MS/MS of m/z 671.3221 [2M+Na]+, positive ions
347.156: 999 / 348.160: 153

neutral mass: 324.1661
formula: C14H23F3N2O3
instrument: Bruker timsTOF Pro 2
collision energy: 20/40/60 eV combined
ccs: 238.6
